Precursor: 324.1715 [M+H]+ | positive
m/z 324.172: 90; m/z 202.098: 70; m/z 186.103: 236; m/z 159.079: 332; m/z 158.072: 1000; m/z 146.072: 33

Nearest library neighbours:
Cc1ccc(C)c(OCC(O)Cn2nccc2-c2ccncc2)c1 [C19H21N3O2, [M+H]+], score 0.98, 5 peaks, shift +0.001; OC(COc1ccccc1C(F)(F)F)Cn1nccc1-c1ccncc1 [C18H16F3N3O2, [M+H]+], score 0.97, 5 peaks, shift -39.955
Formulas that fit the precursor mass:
C10H23FN7O2P (+2.3 ppm), C19H21N3O2 (+2.6 ppm), C13H23F2N3O4 (-4.5 ppm), C14H21F4N3O (+6.6 ppm), C24H21N (-9.8 ppm); 29 CHNOPSFCl formulas within 10 ppm
Molecular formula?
C19H21N3O2
Exercise: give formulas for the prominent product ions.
202.098 C11H12N3O+; 186.103 C11H12N3+; 159.079 C11H11O+; 158.072 C9H8N3+; 146.072 C8H8N3+
The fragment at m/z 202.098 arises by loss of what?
C8H10O
Elucidated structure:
Cc1cc(C)cc(OCC(O)Cn2nccc2-c2ccncc2)c1
Instrument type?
Bruker timsTOF Pro 2
Energy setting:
40 eV
Collision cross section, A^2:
178.2
